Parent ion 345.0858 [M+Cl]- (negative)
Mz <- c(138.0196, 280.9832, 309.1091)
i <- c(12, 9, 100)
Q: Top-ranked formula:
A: C14H18N2O6
Q: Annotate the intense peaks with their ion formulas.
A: 309.1091 C14H17N2O6-, 138.0196 C6H4NO3-
Q: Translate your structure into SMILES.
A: CC(C)(CCC(=O)O)NC(=O)COc1ccc([N+](=O)[O-])cc1
Q: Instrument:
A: Orbitrap ID-X
Q: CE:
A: NCE 20%
